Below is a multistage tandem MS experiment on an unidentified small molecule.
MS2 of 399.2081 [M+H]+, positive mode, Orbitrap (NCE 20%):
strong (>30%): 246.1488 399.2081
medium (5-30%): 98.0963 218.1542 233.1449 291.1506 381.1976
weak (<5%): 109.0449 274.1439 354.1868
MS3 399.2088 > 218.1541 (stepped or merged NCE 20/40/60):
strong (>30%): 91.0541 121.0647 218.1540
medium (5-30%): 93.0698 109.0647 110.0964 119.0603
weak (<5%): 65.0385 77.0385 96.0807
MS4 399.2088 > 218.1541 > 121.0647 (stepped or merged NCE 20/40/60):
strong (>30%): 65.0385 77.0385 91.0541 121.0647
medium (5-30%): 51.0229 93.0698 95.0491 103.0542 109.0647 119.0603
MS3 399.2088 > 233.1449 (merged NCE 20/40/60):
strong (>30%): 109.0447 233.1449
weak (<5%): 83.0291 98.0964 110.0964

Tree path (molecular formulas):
C23H28FN2O3+ -(C9H8FNO2)-> C14H20NO+ -(C6H11N)-> C8H9O+
C23H28FN2O3+ -(C9H10O3)-> C14H18FN2+
Q: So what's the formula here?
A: C23H27FN2O3
Q: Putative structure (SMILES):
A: Cc1cccc(OCC(=O)N2CCCC(C)(C(=O)NCc3cccc(F)c3)C2)c1
Q: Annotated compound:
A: N-[(3-FLUOROPHENYL)METHYL]-3-METHYL-1-[2-(3-METHYLPHENOXY)ACETYL]PIPERIDINE-3-CARBOXAMIDE
